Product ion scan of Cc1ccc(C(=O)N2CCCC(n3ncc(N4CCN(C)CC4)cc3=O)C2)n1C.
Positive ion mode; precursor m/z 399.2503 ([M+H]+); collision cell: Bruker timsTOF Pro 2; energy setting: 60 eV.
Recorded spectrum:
304.178:9 247.119:3 206.093:2 195.125:4 138.067:2 122.061:100 94.067:8
CCS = 203.2
